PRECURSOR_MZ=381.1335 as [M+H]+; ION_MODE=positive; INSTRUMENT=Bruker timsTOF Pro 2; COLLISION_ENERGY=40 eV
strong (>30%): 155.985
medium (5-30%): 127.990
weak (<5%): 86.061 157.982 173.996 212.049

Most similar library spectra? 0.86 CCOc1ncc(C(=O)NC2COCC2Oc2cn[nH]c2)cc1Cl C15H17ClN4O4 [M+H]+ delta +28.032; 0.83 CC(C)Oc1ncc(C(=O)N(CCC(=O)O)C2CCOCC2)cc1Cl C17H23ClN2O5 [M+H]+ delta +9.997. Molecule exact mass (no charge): 380.1251. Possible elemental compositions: C17H21ClN4O4 (+2.9 ppm), C13H25ClF3N2O3P (+5.0 ppm), C10H18ClFN10O3 (+6.9 ppm); 135 CHNOPSFCl formulas within 10 ppm. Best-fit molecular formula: C17H21ClN4O4. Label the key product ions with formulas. 155.985 C6H3ClNO2+, 127.990 C5H3ClNO+, 86.061 C4H8NO+. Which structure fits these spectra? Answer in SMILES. Cc1nnc(C2CC(O)CN2C(=O)c2cnc(OCC(C)C)c(Cl)c2)o1.
